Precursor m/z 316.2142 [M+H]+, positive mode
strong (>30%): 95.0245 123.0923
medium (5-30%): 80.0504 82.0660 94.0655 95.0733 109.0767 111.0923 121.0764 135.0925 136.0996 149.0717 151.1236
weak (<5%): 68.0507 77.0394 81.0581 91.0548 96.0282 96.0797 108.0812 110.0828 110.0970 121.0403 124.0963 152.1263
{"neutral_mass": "315.2059", "formula": "C17H25N5O", "smiles": "Cc1nn(C)c(C)c1CC(C)NC(=O)c1cnn(C2CCC2)c1", "instrument": "Bruker timsTOF Pro 2", "collision_energy": "60 eV", "ccs": "181.2"}
